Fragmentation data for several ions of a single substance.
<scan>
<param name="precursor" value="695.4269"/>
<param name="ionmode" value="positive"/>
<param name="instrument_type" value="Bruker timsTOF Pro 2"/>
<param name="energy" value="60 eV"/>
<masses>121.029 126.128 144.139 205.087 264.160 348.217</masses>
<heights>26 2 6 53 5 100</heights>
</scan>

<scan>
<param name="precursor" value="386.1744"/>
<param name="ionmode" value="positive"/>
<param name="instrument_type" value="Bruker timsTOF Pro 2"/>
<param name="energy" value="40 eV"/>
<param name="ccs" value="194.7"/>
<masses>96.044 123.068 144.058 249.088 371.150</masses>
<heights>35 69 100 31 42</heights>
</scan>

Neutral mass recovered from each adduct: 347.2098 from 695.4269 as [2M+H]+; 347.2112 from 386.1744 as [M+K]+.
1. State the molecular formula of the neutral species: C20H29NO4
2. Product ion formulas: from the [2M+H]+ precursor, 348.217 C20H30NO4+, 264.160 C15H22NO3+, 205.087 C12H13O3+, 144.139 C8H18NO+, 121.029 C7H5O2+
3. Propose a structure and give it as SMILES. CC(C)C1(CO)CCN(C(=O)c2ccc(OC3CCOCC3)cc2)C1
